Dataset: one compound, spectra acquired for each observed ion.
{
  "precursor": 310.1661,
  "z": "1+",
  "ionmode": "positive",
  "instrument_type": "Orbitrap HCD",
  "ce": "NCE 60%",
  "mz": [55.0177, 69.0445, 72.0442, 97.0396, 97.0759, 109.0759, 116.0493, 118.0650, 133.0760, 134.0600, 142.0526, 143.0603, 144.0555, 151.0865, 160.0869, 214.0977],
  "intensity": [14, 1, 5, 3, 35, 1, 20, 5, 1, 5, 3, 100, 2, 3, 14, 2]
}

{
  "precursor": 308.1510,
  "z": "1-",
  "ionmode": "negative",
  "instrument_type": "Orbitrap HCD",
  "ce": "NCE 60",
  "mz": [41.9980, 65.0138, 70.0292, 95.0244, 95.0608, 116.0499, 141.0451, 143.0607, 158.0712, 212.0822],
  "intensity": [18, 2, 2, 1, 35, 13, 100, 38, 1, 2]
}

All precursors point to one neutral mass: 309.1588 from 310.1661 as [M+H]+, 309.1583 from 308.1510 as [M-H]-.
formula	C17H19N5O
fragments	from the [M-H]- precursor, 143.0607 C9H7N2-; 141.0451 C9H5N2-; 116.0499 C8H6N-; 95.0608 C5H7N2-; 41.9980 CNO-
smiles	c1(C)cc(C)n(CCC(=O)NN=Cc2c[nH]c3ccccc23)n1
